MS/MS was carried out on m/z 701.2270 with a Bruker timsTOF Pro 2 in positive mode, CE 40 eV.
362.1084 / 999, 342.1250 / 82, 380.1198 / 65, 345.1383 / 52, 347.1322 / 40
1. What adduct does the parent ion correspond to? [2M+Na]+
2. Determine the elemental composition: C16H16F3N3O2
